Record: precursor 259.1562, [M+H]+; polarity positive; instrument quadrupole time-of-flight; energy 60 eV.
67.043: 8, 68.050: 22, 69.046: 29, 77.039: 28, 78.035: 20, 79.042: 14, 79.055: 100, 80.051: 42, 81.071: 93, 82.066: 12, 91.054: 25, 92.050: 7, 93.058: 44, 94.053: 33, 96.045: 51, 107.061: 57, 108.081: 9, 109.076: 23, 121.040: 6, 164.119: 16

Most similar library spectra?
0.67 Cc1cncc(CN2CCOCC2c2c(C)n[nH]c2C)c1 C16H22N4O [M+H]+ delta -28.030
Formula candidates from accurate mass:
C14H18N4O (+3.3 ppm), C13H23ClN2O (-3.7 ppm), C7H15FN10 (+9.3 ppm); 11 CHNOPSFCl formulas within 10 ppm
Formula:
C14H18N4O
Label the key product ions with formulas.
107.061 C6H7N2+; 96.045 C5H6NO+; 93.058 C6H7N+; 81.071 C6H9+; 79.055 C6H7+
Candidate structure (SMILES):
CN(C(=O)N1CCC(CC#N)CC1)c1cccnc1
